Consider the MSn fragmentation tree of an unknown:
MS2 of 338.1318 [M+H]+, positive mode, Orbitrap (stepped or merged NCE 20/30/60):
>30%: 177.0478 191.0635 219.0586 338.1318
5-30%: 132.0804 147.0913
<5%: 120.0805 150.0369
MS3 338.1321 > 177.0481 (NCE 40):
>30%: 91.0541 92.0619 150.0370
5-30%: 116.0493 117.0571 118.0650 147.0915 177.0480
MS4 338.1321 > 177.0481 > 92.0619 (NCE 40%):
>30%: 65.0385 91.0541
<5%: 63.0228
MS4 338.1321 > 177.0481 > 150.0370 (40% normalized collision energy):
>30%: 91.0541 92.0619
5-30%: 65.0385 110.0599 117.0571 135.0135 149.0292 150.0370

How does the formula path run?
C19H20N3OS+ -(C10H11NO)-> C9H9N2S+ -(C2HN2S)-> C7H8+
C19H20N3OS+ -(C10H11NO)-> C9H9N2S+ -(CHN)-> C8H8NS+
Question: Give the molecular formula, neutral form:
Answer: C19H19N3OS
Question: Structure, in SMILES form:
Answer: S(CC(=O)N1CCc2ccccc21)c1nc2cc(C)c(C)cc2[nH]1
